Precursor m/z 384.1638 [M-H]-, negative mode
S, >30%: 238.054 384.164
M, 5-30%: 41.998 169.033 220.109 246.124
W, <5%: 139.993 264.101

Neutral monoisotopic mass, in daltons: 385.1712. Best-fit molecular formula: C22H27NO3S. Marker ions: 41.998 = cyanate. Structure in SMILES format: CCS(=O)(=O)c1ccc(C(C)NC(=O)C2(c3cccc(C)c3)CCC2)cc1. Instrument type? Orbitrap ID-X. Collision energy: stepped or merged NCE 20/30/60.
